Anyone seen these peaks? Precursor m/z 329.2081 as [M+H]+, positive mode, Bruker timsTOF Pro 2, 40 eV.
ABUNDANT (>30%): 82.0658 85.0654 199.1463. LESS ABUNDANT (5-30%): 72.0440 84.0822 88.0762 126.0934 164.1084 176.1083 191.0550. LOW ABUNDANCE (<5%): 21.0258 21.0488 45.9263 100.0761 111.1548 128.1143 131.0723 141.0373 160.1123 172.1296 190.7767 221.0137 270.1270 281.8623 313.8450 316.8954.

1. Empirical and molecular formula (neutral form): C17H24N6O
2. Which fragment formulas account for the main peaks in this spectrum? 100.0761 C5H10NO+, 84.0822 C5H10N+, 82.0658 C5H8N+, 72.0440 C3H6NO+
3. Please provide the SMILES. CN(C)C1CCN(C(=O)Nc2cnn(Cc3ccccn3)c2)CC1
